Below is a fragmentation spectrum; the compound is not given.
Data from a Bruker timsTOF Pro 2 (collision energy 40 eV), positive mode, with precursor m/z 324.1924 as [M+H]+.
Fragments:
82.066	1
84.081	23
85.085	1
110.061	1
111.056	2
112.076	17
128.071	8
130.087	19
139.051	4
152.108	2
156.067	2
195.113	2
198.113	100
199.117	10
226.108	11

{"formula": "C16H25N3O4", "smiles": "CC1(C(=O)O)CCN(C(=O)CCCc2nc(C(C)(C)C)no2)C1"}
